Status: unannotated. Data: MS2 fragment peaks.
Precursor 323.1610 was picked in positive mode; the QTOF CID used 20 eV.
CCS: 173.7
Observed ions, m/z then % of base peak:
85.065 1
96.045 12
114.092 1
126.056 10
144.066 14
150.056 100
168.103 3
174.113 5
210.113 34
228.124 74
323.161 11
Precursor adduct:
[M+H]+
Precursor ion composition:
C16H23N2O5+
Label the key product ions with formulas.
228.124 C11H18NO4+, 210.113 C11H16NO3+, 150.056 C8H8NO2+, 144.066 C6H10NO3+, 96.045 C5H6NO+
Assignment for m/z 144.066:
C6H10NO3+
Identify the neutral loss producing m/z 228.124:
C5H5NO
What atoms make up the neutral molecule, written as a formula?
C16H22N2O5
Write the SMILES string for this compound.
O=C(O)CCN(C(=O)CCn1ccccc1=O)C1CCOCC1
